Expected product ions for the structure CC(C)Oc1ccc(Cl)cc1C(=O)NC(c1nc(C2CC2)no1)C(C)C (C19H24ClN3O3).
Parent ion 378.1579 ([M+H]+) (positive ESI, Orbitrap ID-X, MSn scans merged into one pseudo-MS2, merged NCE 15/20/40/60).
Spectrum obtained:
154.989	100	C7H4ClO2+
197.036	48	C10H10ClO2+
72.081	37	C4H10N+
336.111	37	C16H19ClN3O3+
99.000	35	C5H4Cl+
182.129	28	C9H16N3O+
43.018	15	C2H3O+
72.984	13
55.054	9	C4H7+
378.157	9	C19H25ClN3O3+
179.026	7	C10H8ClO+
145.005	5
